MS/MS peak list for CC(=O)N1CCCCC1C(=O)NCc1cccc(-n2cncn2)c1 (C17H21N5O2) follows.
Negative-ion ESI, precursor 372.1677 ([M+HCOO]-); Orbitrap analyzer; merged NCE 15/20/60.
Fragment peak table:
high (30-100%) at m/z 326.162 [C17H20N5O2-]	257.140 [C14H17N4O-]	44.998.
mid (5-30%) at m/z 284.151 [C15H18N5O-]	146.072 [C8H8N3-]	117.045.
low (0-5%) at m/z 152.071 [C8H10NO2-]	144.056 [C8H6N3-]	68.025 [C2H2N3-].
